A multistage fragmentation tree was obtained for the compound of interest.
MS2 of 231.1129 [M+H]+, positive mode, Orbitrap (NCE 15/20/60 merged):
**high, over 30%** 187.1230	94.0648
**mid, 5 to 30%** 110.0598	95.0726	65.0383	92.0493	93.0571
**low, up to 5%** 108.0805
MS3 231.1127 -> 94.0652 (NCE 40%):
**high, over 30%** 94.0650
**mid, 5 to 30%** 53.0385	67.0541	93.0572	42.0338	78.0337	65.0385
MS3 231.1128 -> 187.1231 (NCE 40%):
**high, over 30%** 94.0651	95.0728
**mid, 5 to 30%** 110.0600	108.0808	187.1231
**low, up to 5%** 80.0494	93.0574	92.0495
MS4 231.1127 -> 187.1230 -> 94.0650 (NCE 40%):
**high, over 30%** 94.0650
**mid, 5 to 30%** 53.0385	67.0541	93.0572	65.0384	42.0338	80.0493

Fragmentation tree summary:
C13H15N2O2+ -(C7H7NO2)-> C6H8N+
C13H15N2O2+ -(CO2)-> C12H15N2+ -(C6H7N)-> C6H8N+
formula	C13H14N2O2
name	2,5-dimethyl-1-(pyridin-2-ylmethyl)-1H-pyrrole-3-carboxylic acid
smiles	Cc1cc(C(=O)O)c(C)n1Cc1ccccn1
